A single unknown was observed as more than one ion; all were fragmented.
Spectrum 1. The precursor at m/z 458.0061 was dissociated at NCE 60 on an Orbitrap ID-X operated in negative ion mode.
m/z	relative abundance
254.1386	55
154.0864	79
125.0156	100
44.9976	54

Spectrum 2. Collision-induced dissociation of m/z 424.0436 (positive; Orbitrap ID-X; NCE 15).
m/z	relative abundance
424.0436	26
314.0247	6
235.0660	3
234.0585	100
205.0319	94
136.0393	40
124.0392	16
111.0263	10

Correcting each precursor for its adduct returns 423.0367 from 458.0061 as [M+Cl]-; 423.0363 from 424.0436 as [M+H]+.
- What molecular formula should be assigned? C19H18ClNO4S2
- Identify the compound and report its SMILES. O=C(NCCc1cccs1)c1ccc(CS(=O)(=O)Cc2ccccc2Cl)o1
